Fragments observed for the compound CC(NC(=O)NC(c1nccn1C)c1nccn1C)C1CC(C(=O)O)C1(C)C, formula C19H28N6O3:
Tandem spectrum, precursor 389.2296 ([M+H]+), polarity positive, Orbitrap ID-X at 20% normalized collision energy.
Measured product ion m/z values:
175.0981   680
192.1246   733
218.1040   999
389.2299   285
